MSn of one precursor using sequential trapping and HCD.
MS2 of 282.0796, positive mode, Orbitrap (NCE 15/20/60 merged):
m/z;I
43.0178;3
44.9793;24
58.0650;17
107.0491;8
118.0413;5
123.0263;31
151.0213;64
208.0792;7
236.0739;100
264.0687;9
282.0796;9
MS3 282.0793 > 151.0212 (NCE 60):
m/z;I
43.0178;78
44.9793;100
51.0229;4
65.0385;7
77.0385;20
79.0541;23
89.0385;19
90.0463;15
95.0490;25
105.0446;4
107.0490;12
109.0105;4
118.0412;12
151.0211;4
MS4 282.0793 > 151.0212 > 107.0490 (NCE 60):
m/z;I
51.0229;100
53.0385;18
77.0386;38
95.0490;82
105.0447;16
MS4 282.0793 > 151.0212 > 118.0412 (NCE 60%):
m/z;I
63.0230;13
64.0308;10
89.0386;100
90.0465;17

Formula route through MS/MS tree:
C13H16NO4S+ -(C5H9NO3)-> C8H7OS+ -(CS)-> C7H7O+
C13H16NO4S+ -(C5H9NO3)-> C8H7OS+ -(HS)-> C8H6O+
{"adduct": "[M+H]+", "formula": "C13H15NO4S", "smiles": "CC(C)(NC(=O)C1CSc2ccccc2O1)C(=O)O"}
